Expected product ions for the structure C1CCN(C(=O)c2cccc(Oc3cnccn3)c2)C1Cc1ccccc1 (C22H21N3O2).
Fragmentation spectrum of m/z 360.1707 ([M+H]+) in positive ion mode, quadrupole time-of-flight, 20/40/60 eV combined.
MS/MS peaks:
[89.039, 3%](C7H5+) [91.055, 14%](C7H7+) [116.050, 10%](C8H6N+) [142.053, 2%](C9H6N2+) [143.061, 8%](C9H7N2+) [171.056, 62%](C10H7N2O+) [199.051, 100%](C11H7N2O2+) [360.172, 75%](C22H22N3O2+)
